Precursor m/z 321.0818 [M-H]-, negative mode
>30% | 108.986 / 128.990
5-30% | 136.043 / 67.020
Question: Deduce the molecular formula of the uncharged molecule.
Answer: C16H16ClFN2O2
Question: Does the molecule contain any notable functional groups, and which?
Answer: amide; tertiary amine; benzene ring; pyrrolidine; furan; aryl fluoride; aryl chloride
Question: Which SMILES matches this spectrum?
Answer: CN1CCC(NC(=O)c2ccoc2)C1c1ccc(Cl)c(F)c1
Question: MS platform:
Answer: Bruker timsTOF Pro 2
Question: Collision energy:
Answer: 60 eV
Question: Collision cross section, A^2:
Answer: 174.3
